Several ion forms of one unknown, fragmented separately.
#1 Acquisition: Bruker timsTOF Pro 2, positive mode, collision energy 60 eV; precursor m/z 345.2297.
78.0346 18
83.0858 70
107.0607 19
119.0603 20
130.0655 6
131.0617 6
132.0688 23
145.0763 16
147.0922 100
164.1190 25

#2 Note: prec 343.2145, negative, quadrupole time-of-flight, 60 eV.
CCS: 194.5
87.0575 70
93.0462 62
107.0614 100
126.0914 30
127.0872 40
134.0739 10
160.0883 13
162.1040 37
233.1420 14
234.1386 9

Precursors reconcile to 344.2224 from 345.2297 as [M+H]+; 344.2218 from 343.2145 as [M-H]-.
Which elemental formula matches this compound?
C19H28N4O2
Fragment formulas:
from the [M+H]+ precursor, 164.1190 C9H14N3+, 147.0922 C9H11N2+, 132.0688 C8H8N2+, 119.0603 C7H7N2+, 83.0858 C6H11+
SMILES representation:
c1ccc(N2CCC(NC(=O)C(C)NC(=O)C3CCCCC3)C2)nc1
